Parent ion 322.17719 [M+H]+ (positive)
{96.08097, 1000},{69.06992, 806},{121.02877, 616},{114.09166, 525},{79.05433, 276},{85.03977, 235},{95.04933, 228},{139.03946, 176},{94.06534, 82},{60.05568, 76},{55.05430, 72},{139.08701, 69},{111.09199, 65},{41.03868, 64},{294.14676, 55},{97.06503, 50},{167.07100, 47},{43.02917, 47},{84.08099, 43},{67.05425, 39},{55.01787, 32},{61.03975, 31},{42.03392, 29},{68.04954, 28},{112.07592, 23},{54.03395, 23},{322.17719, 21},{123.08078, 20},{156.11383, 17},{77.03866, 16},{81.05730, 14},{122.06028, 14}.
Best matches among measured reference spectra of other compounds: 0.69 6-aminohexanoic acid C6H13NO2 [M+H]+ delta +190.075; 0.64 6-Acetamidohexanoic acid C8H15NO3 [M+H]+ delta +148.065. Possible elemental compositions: C9H23N9O2S (+1.2 ppm), C16H23N3O4 (+3.3 ppm), C14H25F2N3OS (+4.0 ppm), C14H20FN7O (-4.4 ppm); 12 CHNOPSFCl formulas within 5 ppm. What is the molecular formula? C16H23N3O4. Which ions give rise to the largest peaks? 121.02877 C7H5O2+; 96.08097 C6H10N+; 95.04933 C6H7O+; 79.05433 C6H7+; 69.06992 C5H9+. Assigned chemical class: Benzoic acids and derivatives. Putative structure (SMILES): CCOC(=O)c1ccc(OC(=O)CCCCCN=C(N)N)cc1. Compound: gabexate. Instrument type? Orbitrap ID-X. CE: 45% (normalized).
